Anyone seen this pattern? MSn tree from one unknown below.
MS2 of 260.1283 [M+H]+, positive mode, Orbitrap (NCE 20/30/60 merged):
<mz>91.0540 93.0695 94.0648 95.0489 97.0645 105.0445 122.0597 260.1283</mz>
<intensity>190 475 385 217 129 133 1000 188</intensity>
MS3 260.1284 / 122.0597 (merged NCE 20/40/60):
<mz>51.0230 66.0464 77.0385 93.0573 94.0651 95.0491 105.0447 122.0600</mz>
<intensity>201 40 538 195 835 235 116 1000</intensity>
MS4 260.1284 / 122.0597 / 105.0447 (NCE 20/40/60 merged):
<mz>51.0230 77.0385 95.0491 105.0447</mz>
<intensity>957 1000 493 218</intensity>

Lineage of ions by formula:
C15H18NO3+, minus C8H10O2 gives C7H8NO+
FORMULA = C15H17NO3
CLASS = Organic acids and derivatives > Carboxylic acids and derivatives > Amino acids, peptides, and analogues
SMILES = CC=CC=CC(CC(=O)O)Nc1ccc(C=O)cc1
